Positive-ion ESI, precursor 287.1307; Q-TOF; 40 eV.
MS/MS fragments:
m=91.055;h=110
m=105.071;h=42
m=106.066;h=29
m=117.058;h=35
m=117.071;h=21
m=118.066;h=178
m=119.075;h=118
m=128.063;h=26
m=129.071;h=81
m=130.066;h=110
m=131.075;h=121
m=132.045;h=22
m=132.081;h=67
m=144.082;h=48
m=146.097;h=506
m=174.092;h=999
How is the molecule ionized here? [M+H]+. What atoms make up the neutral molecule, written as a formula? C15H15FN4O. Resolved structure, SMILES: O=C1CCCN1c1cccc(CNc2cc(F)ncn2)c1.
